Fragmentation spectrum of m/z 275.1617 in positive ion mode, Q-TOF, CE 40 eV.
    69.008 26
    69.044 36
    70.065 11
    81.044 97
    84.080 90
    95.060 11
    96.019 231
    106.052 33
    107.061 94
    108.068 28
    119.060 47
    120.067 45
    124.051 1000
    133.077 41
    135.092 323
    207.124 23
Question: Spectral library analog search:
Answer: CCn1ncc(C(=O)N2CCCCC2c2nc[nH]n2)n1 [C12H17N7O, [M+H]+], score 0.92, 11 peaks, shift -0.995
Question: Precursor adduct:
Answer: [M+H]+
Question: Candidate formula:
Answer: C13H18N6O
Question: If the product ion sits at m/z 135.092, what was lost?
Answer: C5H8N4O
Question: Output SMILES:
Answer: CCn1ncc(C(=O)N2CCCCC2c2ncc[nH]2)n1
